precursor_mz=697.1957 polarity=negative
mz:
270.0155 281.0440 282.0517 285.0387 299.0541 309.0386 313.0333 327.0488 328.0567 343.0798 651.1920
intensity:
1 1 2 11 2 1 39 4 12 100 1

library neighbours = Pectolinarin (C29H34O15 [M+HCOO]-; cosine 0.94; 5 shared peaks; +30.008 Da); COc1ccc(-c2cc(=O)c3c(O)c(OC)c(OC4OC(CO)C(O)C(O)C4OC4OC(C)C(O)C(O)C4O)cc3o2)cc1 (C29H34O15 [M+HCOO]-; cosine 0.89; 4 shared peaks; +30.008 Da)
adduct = [M+HCOO]-
formula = C30H36O16
groups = phenol; alcohol; methoxy; glycoside; benzene ring
smiles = COc1cc(-c2cc(=O)c3c(O)cc(OC4OC(COC5OC(C)C(O)C(O)C5O)C(O)C(O)C4O)cc3o2)cc(OC)c1OC
instrument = Orbitrap ID-X, MSn scans merged into one pseudo-MS2
collision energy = stepped or merged NCE 15/20/40/60
